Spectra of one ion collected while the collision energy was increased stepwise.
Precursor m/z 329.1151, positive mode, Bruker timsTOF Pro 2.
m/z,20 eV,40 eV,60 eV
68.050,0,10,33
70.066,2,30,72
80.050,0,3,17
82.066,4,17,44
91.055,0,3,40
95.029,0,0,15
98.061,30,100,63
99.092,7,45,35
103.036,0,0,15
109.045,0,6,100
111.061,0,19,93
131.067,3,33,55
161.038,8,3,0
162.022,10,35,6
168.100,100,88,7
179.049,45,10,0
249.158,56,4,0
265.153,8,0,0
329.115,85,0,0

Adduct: [M+H]+
MS2 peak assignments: 249.158 C12H20F3N2+; 179.049 C5H11N2O3S+; 168.100 C7H13F3N+; 162.022 C5H8NO3S+; 131.067 C7H9F2+; 111.061 C7H8F+; 103.036 C5H5F2+; 98.061 C5H8NO+
Formula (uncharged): C12H19F3N2O3S
Resolved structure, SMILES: CN1CCC(C(=O)NC2(C(F)(F)F)CCCCC2)S1(=O)=O
